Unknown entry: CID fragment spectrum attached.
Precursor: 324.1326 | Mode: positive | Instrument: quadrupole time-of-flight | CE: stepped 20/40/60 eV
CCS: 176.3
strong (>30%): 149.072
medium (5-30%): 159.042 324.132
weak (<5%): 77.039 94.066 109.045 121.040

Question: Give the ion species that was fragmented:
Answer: [M+H]+
Question: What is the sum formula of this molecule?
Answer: C16H16F3N3O
Question: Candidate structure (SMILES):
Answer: C(NC(=O)c1[nH]nc2c1CCCC2)c1ccc(C(F)(F)F)cc1
